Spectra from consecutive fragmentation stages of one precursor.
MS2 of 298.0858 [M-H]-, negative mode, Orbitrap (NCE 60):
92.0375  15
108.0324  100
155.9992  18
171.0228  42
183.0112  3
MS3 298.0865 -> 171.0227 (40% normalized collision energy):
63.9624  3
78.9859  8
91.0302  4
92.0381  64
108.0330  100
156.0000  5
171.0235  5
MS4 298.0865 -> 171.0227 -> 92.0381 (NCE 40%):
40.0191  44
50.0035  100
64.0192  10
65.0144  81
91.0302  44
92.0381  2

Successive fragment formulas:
C12H16N3O4S- -(C6H9NO2)-> C6H7N2O2S- -(CH3O2S)-> C5H4N2-
formula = C12H17N3O4S
smiles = CS(=O)(=O)c1ccc(NC(=O)NC2CCOCC2)cn1
name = 3-(6-methanesulfonylpyridin-3-yl)-1-(oxan-4-yl)urea
